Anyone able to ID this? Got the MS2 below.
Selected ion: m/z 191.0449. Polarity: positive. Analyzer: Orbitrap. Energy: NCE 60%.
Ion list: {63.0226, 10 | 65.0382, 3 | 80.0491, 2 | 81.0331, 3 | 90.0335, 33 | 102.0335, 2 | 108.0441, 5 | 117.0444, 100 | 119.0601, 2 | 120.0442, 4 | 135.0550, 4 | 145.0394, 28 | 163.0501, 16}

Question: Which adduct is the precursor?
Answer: [M+H]+
Question: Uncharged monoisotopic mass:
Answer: 190.0378
Question: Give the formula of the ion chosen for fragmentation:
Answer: C9H7N2O3+
Question: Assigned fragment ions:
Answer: 163.0501 C8H7N2O2+, 145.0394 C8H5N2O+, 117.0444 C7H5N2+
Question: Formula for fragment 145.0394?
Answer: C8H5N2O+
Question: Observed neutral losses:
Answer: CO (carbon monoxide) to 163.0501, CH2O2 (formic acid (or H2O + CO)) to 145.0394
Question: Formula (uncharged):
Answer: C9H6N2O3
Question: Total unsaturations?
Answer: 8
Question: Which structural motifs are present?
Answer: carboxylic acid, pyridine
Question: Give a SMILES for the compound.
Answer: O=C(O)c1ccc2c(=O)[nH]ccc2n1
Question: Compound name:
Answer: 5-oxo-5,6-dihydro-1,6-naphthyridine-2-carboxylic acid
